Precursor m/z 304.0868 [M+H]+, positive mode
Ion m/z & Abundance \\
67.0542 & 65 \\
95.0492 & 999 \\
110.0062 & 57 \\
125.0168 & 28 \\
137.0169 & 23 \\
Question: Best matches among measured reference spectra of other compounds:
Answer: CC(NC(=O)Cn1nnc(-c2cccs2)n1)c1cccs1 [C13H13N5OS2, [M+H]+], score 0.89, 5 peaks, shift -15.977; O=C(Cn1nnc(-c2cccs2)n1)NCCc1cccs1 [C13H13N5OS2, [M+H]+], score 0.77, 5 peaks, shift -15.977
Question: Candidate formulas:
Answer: C13H13N5O2S (+1.7 ppm), C7H18ClN5O4S (+9.0 ppm), C13H10FN5O3 (+9.1 ppm); 50 CHNOPSFCl formulas within 10 ppm
Question: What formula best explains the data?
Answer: C13H13N5O2S
Question: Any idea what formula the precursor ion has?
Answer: C13H14N5O2S+
Question: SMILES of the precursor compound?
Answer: CC(NC(=O)Cn1nnc(-c2cccs2)n1)c1ccco1
Question: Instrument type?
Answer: Bruker timsTOF Pro 2
Question: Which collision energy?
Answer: 40 eV
Question: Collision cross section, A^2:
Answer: 174.9
